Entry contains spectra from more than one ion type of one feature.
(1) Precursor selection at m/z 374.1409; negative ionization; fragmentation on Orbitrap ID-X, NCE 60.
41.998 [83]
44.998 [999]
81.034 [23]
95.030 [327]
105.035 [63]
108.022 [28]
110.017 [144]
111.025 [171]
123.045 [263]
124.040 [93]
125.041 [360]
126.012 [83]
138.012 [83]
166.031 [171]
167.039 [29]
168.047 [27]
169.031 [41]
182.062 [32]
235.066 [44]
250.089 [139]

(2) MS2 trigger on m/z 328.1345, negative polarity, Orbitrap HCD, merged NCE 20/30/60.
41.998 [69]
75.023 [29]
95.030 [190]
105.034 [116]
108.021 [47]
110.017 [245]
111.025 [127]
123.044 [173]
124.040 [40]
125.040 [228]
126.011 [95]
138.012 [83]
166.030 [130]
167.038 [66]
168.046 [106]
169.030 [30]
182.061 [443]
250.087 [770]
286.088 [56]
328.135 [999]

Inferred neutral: 329.1427 from 374.1409 as [M+HCOO]-; 329.1418 from 328.1345 as [M-H]-
FORMULA: C19H20FNO3
FRAGMENTS: from the [M+HCOO]- precursor, 166.031 C8H5FNO2-, 125.041 C7H6FO-, 111.025 C6H4FO-, 110.017 C6H3FO-, 95.030 C6H4F-
SMILES: COc1ccc(C(=O)NCC(O)(c2ccccc2)C2CC2)cc1F
